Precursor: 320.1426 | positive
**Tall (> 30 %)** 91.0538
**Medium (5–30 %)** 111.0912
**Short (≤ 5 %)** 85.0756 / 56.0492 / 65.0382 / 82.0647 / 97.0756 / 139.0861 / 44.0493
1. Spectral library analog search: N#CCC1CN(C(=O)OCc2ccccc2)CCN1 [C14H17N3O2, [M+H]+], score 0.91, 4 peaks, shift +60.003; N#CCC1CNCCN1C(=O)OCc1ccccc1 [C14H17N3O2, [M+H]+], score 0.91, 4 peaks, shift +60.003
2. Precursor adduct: [M+H]+
3. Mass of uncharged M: 319.1354
4. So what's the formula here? C16H21N3O2S
5. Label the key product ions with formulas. 111.0912 C6H11N2+; 91.0538 C7H7+; 85.0756 C4H9N2+
6. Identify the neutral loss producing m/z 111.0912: C10H11NO2S
7. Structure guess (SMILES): O=C1CN(C2CN(C(=O)CSCc3ccccc3)C2)CCN1
8. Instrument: Orbitrap ID-X
9. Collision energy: NCE 60
